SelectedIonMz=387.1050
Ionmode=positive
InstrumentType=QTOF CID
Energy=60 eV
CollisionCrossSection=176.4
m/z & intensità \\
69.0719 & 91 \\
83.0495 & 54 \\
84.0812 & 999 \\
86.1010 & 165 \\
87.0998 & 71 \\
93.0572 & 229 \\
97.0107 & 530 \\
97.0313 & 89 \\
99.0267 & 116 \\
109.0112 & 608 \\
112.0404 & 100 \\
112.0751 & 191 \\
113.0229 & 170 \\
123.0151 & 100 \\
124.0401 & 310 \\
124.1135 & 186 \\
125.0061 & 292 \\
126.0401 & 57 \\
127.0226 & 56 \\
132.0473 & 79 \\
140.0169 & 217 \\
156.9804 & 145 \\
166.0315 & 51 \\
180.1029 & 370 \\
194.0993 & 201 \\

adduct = [M+H]+
neutral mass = 386.0970
precursor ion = C16H23N2O5S2+
fragments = 124.0401 C6H6NO2+, 109.0112 C6H5S+, 97.0107 C5H5S+, 93.0572 C6H7N+, 84.0812 C5H10N+
diagnostic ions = 84.0812 = tetrahydropyridinium (piperidine type)
formula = C16H22N2O5S2
rdbe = 7
groups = carboxylic acid; amide; sulfonamide; piperidine; thiophene
smiles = O=C(O)C1CC1C(=O)NCCc1ccc(S(=O)(=O)N2CCCCC2)s1
name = rac-(1R,2R)-2-({2-[5-(piperidine-1-sulfonyl)thiophen-2-yl]ethyl}carbamoyl)cyclopropane-1-carboxylic acid
